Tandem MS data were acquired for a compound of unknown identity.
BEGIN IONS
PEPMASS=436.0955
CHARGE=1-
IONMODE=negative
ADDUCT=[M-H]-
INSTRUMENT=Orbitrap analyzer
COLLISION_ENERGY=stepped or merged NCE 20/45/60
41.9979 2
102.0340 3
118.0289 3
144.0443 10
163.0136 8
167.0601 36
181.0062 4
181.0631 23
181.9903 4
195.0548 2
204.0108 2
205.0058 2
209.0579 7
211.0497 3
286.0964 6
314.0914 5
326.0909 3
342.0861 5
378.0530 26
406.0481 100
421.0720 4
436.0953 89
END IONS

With [M-H]- as the ion type, we get M = 436.0955 + 1.0073 = 437.1028.
Candidates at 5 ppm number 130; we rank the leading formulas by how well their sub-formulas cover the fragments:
C22H19N3O5S -4.0 ppm, 100%
C15H16FN9O4S -0.5 ppm, 60%
C17H19F4N3O4S -1.1 ppm, 60%
C14H18ClF2N7O5 +0.4 ppm, 56%
Fragment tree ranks C22H19N3O5S first (-4.0 ppm, RDBE 15).
Fragment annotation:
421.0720 C21H15N3O5S-, loss of a methyl radical (CH3)
406.0481 C20H12N3O5S-, loss of C2H6
181.0062 C7H5N2O2S-, loss of C15H13NO3
118.0289 C7H4NO-, loss of C15H14N2O4S
Fragment-to-structure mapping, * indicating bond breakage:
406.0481 *Oc1cc(NC2=NS(=O)(=O)c3ccccc32)c(O*)cc1NC(=O)c1ccccc1
181.0062 *NC1=NS(=O)(=O)c2ccccc21
118.0289 *NC(=O)c1ccccc1
These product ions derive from COc1cc(NC2=NS(=O)(=O)c3ccccc32)c(OC)cc1NC(=O)c1ccccc1, molecular formula C22H19N3O5S.
